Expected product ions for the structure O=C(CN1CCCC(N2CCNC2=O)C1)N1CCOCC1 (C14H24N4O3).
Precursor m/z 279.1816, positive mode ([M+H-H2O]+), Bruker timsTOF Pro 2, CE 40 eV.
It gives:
mz,intensity
81.0706,10
95.0610,6
97.0641,8
98.0970,45
112.0873,100
138.0668,6
140.1076,5
154.0981,2
CCS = 170.4
